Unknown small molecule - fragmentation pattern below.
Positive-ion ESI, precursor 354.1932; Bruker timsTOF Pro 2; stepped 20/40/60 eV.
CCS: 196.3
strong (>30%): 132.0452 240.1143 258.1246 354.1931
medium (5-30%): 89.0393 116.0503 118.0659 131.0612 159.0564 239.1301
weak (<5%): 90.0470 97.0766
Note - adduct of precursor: [M+H]+
Which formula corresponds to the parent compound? C19H23N5O2
Identity: 1-[(2S,3S)-2-(3-{4-[(3,5-dimethyl-1H-pyrazol-1-yl)methyl]phenyl}-1,2,4-oxadiazol-5-yl)oxolan-3-yl]methanamine
SMILES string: Cc1cc(C)n(Cc2ccc(-c3noc(C4OCCC4CN)n3)cc2)n1
